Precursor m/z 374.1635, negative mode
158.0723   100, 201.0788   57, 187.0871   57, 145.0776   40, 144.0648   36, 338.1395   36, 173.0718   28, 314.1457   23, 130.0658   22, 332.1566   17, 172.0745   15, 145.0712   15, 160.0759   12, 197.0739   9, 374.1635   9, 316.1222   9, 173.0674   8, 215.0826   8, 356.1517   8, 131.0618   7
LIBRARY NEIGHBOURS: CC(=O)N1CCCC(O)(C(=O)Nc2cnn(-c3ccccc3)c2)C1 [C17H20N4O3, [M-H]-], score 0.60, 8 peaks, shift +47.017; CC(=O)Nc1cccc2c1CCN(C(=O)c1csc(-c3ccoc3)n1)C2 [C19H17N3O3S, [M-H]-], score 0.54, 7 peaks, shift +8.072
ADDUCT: [M-H]-
CANDIDATE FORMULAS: C18H22FN5O3 (+0.3 ppm), C19H26N3O3P (-1.1 ppm), C15H26ClF4N3O (+1.9 ppm), C21H21N5O2 (+3.3 ppm), C15H29ClF3N3S (-4.0 ppm); 71 CHNOPSFCl formulas within 10 ppm
FORMULA: C21H21N5O2
SMILES: CC(=O)Nc1cccc2c1CCN(C(=O)c1cncc(-c3cnn(C)c3)c1)C2
INSTRUMENT: Bruker timsTOF Pro 2
COLLISION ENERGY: 40 eV
CCS: 201.8
